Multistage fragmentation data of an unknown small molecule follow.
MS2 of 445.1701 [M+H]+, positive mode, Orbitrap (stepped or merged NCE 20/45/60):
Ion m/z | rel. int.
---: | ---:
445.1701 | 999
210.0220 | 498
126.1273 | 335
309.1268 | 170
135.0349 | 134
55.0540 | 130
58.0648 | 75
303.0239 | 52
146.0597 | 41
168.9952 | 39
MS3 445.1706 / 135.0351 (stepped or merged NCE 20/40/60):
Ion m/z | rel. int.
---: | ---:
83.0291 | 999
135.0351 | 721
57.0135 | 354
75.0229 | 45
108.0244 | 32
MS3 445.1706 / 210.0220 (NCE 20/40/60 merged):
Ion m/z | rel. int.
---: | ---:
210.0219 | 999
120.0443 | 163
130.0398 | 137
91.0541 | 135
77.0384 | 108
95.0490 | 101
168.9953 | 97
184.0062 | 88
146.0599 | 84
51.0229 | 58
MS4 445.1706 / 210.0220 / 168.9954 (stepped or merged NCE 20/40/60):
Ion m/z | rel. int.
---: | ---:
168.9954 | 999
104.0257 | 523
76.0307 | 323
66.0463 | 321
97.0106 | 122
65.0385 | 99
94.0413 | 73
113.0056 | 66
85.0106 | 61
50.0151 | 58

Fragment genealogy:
C22H26FN4O3S+, minus C15H22N2O3S gives C7H4FN2+
formula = C22H25FN4O3S
smiles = CC1CCCCN1CCNS(=O)(=O)c1ccccc1-c1nc(-c2ccc(F)cc2)no1
name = 2-[3-(4-FLUOROPHENYL)-1,2,4-OXADIAZOL-5-YL]-N-[2-(2-METHYLPIPERIDIN-1-YL)ETHYL]BENZENE-1-SULFONAMIDE
